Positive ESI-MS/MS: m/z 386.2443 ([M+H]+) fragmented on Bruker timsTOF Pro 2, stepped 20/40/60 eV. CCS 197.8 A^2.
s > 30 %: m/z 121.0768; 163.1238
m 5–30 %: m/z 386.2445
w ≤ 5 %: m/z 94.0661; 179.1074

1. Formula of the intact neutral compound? C22H31N3O3
2. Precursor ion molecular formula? C22H32N3O3+
3. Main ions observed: 179.1074 C11H15O2+; 163.1238 C10H15N2+; 121.0768 C7H9N2+; 94.0661 C6H8N+
4. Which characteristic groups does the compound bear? amide; methoxy; benzene ring; pyrazole
5. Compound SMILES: COc1ccc(C(C)(C)C(=O)NC2CCCc3cn(C(C)C)nc32)cc1OC
